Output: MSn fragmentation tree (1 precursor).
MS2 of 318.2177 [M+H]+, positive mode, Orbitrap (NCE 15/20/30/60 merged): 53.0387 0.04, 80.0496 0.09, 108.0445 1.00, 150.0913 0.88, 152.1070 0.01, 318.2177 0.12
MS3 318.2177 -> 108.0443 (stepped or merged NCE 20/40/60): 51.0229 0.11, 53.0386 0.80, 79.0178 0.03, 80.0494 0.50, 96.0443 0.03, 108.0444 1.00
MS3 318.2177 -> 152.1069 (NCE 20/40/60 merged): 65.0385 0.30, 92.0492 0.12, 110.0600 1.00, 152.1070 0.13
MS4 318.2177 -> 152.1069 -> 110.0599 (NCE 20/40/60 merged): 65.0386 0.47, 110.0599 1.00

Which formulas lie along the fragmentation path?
C18H28N3O2+ -(C12H22N2O)-> C6H6NO+
C18H28N3O2+ -(C9H14N2O)-> C9H14NO+ -(C3H6)-> C6H8NO+
Neutral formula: C18H27N3O2. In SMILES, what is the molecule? CCCOc1ccc(CN2CCN(C(=O)C3CCC3)CC2)cn1. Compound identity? 1-CYCLOBUTANECARBONYL-4-[(6-PROPOXYPYRIDIN-3-YL)METHYL]PIPERAZINE.
